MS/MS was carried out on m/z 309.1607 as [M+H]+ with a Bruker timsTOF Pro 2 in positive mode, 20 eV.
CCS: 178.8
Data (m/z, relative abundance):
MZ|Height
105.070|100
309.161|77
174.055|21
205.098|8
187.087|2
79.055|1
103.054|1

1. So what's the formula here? C19H20N2O2
2. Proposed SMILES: Cc1ccc(CN(C)C(=O)c2ccc3c(c2)CCC(=O)N3)cc1
